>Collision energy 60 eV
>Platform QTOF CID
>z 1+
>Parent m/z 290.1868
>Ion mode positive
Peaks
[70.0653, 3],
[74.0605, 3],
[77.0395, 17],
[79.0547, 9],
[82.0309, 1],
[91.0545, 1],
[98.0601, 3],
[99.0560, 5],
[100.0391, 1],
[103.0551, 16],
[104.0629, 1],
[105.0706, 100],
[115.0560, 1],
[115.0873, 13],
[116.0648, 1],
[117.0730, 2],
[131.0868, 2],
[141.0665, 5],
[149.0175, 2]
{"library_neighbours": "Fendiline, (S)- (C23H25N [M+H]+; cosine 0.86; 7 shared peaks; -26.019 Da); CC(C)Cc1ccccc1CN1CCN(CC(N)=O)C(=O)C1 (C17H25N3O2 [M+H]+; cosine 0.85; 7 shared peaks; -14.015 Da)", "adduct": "[M+H]+", "neutral_mass": "289.1790", "formula": "C16H23N3O2", "smiles": "CC(=O)NC1CN(C(=O)NCC(C)c2cccc(C)c2)C1"}
